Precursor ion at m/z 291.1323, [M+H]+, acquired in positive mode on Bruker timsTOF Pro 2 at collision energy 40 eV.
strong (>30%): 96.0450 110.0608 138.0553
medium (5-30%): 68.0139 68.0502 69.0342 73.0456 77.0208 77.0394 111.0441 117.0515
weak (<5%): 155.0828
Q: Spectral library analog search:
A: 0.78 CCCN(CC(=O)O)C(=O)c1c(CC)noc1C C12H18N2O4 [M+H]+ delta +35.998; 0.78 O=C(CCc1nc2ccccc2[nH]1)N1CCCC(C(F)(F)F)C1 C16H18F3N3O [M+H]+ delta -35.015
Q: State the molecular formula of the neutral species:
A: C13H17F3N2O2
Q: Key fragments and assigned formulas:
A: 155.0828 C7H11N2O2+, 138.0553 C7H8NO2+, 117.0515 C6H7F2+, 77.0208 C3H3F2+, 68.0502 C4H6N+
Q: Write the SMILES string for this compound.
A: CCc1noc(C)c1C(=O)NC(C)(C1CC1)C(F)(F)F
Q: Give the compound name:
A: N-(2-cyclopropyl-1,1,1-trifluoropropan-2-yl)-3-ethyl-5-methyl-1,2-oxazole-4-carboxamide
